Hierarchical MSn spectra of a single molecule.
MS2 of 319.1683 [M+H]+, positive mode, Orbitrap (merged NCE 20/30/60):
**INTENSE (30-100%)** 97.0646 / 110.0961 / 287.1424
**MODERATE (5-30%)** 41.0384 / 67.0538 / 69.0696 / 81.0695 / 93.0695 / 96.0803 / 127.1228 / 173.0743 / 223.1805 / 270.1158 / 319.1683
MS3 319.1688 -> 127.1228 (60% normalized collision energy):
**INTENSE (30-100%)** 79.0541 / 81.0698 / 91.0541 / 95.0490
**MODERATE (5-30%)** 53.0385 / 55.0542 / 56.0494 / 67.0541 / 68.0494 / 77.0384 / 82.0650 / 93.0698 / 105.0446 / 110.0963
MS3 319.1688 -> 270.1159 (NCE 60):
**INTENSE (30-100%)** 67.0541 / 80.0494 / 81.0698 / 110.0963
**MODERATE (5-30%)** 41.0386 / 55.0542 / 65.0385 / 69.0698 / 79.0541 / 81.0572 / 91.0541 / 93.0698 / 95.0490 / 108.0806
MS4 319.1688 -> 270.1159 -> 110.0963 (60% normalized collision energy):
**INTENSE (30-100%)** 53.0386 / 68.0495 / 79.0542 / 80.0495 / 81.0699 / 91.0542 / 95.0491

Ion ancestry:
C14H27N2O4S+ -(C7H12O4S)-> C7H15N2+
C14H27N2O4S+ -(CH7NO)-> C13H20NO3S+ -(C6H8O3S)-> C7H12N+
1. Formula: C14H26N2O4S
2. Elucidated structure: COC1(CS(=O)(=O)N2CC3CCCC3(N)C2)CCOCC1
